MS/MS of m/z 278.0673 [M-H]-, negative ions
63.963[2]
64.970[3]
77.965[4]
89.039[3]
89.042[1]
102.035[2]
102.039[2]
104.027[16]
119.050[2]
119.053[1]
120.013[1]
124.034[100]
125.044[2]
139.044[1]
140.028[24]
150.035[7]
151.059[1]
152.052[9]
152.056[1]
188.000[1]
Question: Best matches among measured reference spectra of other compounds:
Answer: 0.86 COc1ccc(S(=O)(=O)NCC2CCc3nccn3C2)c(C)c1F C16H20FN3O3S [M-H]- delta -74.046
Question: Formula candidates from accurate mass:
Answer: C9H9F4N5O (+0.9 ppm), C11H15F2NO3S (+1.8 ppm), C11H18FNO2S2 (-6.2 ppm), C9H15ClFN5S (+9.0 ppm); 27 CHNOPSFCl formulas within 10 ppm
Question: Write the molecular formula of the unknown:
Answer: C11H15F2NO3S
Question: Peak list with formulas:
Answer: 104.027 C7H4O-, 77.965 NO2S-, 64.970 HO2S-
Question: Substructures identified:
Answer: methoxy, sulfonamide, benzene ring, aryl fluoride
Question: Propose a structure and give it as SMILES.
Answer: COc1ccc(S(=O)(=O)NCCCF)c(C)c1F
Question: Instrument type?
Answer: Bruker timsTOF Pro 2
Question: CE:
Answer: 60 eV
Question: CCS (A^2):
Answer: 158.2
